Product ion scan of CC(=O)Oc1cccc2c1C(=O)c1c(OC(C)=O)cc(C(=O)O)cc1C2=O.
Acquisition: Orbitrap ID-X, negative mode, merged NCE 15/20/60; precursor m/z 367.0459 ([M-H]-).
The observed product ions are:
[59.0133]=17(C2H3O2-) [183.0442]=11 [206.0364]=6(C14H6O2-) [210.0313]=9 [221.0235]=5(C14H5O3-) [234.0313]=8(C15H6O3-) [238.0262]=4(C14H6O4-) [239.0341]=19(C14H7O4-) [257.0446]=5(C14H9O5-) [262.0262]=5(C16H6O4-) [263.0339]=10(C16H7O4-) [281.0443]=100(C16H9O5-) [299.0548]=11(C16H11O6-) [305.0443]=8(C18H9O5-) [323.0549]=21(C18H11O6-) [367.0448]=10(C19H11O8-)
